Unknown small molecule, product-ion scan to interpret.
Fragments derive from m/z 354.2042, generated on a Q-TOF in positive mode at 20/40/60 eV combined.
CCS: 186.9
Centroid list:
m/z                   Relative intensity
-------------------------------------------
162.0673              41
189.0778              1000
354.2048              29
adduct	[M+H]+
formula	C18H23N7O
smiles	n1(C)nccc1C1CCN(C(=O)c2c(C)nn(C)c2-n2cccn2)CC1
